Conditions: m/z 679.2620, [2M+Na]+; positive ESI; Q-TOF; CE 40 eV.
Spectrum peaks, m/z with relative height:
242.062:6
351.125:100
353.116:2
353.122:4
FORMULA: C17H20N4OS
SMILES: Cc1ccc(N2CCCC(Sc3nncn3C3CC3)C2=O)cc1
NAME: 3-[(4-cyclopropyl-4H-1,2,4-triazol-3-yl)sulfanyl]-1-(4-methylphenyl)piperidin-2-one
